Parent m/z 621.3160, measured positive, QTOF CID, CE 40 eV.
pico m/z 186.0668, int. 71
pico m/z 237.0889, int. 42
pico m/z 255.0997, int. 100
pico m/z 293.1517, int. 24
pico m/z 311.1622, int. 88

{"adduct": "[2M+H]+", "neutral_mass": "310.1542", "formula": "C16H18N6O", "precursor_ion": "C32H37N12O2+", "fragments": "311.1622 C16H19N6O+, 255.0997 C12H11N6O+, 186.0668 C10H8N3O+", "smiles": "CC(C)(C)n1cnc(C(=O)Nc2ccccc2-c2cc[nH]n2)n1"}
